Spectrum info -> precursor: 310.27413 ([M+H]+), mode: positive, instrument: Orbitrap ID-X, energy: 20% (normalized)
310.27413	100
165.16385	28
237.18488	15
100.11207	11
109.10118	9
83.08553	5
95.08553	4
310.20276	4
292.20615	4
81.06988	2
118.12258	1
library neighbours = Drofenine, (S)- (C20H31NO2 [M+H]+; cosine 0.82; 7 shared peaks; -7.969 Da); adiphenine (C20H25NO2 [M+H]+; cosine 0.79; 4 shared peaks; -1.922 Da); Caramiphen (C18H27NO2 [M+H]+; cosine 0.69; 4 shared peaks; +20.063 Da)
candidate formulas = C19H35NO2 (+0.2 ppm)
formula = C19H35NO2
name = dicyclomine
smiles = C1CCCC(C(=O)OCCN(CC)CC)(C2CCCCC2)C1
